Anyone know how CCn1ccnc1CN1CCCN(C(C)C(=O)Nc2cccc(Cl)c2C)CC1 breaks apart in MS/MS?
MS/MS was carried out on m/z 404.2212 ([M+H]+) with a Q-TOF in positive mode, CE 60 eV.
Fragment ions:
Peak m/z   int [%]    Annotation
109.077    100        C6H9N2+
112.100    67         C6H12N2+
81.045     44         C4H5N2+
96.081     17         C6H10N+
97.076     16         C5H9N2+
83.060     14         C4H7N2+
70.065     14         C4H8N+
168.060    13         C9H11ClN+
111.092    11         C6H11N2+
82.066     11         C5H8N+
154.043    10         C8H9ClN+
112.077    9          C6H10NO+
